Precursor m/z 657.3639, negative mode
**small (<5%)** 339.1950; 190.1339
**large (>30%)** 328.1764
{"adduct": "[2M-H]-", "formula": "C17H23N5O2", "fragments": "328.1764 C17H22N5O2-", "smiles": "Cc1nc(C(=O)N2CC(c3nc(C(C)C)n[nH]3)C(C3CC3)C2)co1", "name": "5-[(3R,4R)-4-cyclopropyl-1-(2-methyl-1,3-oxazole-4-carbonyl)pyrrolidin-3-yl]-3-(propan-2-yl)-1H-1,2,4-triazole", "instrument": "Bruker timsTOF Pro 2", "collision_energy": "20/40/60 eV combined", "ccs": "259.8"}
